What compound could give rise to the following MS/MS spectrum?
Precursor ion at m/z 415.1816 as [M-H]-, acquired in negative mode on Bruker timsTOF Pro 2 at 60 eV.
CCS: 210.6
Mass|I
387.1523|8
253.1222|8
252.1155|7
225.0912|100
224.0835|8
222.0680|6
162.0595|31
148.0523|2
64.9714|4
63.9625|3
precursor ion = C21H27N4O3S-
fragments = 387.1523 C19H23N4O3S-, 224.0835 C13H10N3O-, 162.0595 C6H12NO2S-
formula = C21H28N4O3S
groups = amide, sulfonamide, benzene ring, pyrazole
smiles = Cn1nc(C2CCC2)cc1NC(=O)c1cccc(S(=O)(=O)N2CCCCCC2)c1
